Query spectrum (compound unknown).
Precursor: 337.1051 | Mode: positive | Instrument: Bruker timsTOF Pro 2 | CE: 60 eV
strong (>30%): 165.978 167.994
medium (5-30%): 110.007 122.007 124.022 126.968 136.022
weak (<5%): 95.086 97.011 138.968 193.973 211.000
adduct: [M+H]+
neutral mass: 336.0966
fragments: 193.973 C8H4NOS2+; 167.994 C7H6NS2+; 165.978 C7H4NS2+
formula: C16H20N2O2S2
rdbe: 8
groups: amide; methoxy; thiophene; thiazole
smiles: COCCC1(CNC(=O)c2cnc(-c3ccsc3)s2)CCC1
